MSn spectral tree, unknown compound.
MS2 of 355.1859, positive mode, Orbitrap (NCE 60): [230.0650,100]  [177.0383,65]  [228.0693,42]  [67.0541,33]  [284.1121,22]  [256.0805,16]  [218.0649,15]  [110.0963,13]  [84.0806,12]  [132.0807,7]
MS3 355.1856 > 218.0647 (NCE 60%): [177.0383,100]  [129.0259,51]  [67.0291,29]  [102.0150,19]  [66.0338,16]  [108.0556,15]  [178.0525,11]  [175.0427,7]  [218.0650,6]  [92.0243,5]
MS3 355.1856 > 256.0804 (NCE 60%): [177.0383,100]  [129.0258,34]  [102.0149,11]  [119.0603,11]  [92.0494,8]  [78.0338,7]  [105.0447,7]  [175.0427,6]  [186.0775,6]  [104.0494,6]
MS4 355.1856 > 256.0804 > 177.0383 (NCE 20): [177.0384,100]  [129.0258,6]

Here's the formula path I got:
C16H22F3N6+ -(C9H15N)-> C7H7F3N5+
C16H22F3N6+ -(C6H13N)-> C10H9F3N5+
Question: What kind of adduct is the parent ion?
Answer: [M+H]+
Question: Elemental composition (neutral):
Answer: C16H21F3N6
Question: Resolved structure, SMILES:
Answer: Cc1cc(N2CCCC(N3CCCC3)C2)n2nc(C(F)(F)F)nc2n1
